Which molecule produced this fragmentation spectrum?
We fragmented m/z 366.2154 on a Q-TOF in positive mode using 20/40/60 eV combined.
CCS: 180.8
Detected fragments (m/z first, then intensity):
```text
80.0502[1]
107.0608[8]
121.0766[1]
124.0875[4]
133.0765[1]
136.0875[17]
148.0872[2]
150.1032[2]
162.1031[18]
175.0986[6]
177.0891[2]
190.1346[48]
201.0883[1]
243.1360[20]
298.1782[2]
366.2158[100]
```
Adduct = [M+H]+
Formula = C18H23N9
Rdbe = 12
Smiles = Cc1cc(N2CCCC(Nc3cc(-n4cccn4)nc(N)n3)C2)nc(C)n1
